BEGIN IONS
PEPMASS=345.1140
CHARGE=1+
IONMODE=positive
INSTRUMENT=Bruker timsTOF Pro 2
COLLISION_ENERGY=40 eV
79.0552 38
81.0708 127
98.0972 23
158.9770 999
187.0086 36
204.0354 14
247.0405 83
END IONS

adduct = [M+H]+
formula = C16H22Cl2N2O2
smiles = CC(CNC(=O)NC1CCC(O)CC1)c1c(Cl)cccc1Cl
